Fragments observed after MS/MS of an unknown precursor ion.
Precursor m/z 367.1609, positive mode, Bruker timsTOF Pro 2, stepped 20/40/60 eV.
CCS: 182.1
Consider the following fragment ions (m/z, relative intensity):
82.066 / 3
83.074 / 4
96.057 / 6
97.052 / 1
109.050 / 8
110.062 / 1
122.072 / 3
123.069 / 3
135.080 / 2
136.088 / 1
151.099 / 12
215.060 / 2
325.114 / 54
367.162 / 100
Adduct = [M+H]+
Formula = C17H23FN4O2S
Name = 1-(3-fluoro-2-methylbenzenesulfonyl)-3-[4-(propan-2-yl)-4H-1,2,4-triazol-3-yl]piperidine
Smiles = Cc1c(F)cccc1S(=O)(=O)N1CCCC(c2nncn2C(C)C)C1
